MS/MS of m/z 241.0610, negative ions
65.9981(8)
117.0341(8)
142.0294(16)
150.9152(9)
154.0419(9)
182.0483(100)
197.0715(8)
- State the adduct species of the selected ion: [M-H]-
- What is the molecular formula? C13H10N2O3
- MS2 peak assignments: 197.0715 C12H9N2O-; 182.0483 C11H6N2O-; 117.0341 C8H5O-
- Propose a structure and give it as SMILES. Cn1cc(C(=O)O)c(-c2coc3ccccc23)n1
- Proper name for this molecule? 3-(1-benzofuran-3-yl)-1-methyl-1H-pyrazole-4-carboxylic acid
- Instrument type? Orbitrap ID-X
- Which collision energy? 60% (normalized)
